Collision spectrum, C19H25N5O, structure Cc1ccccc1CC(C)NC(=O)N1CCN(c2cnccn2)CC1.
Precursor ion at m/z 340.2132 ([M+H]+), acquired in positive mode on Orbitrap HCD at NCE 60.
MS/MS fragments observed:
95.060 7
105.069 12
122.071 100
148.086 5
165.113 5
